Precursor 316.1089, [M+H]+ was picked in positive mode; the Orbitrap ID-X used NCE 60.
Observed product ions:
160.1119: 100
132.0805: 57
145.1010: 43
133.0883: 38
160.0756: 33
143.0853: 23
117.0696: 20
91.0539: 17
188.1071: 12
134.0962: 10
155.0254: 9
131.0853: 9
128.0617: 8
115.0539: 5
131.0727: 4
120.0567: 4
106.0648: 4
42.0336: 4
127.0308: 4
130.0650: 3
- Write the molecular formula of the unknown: C18H18ClNO2
- SMILES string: CC(Oc1ccccc1Cl)C(=O)Nc1ccc2c(c1)CCC2
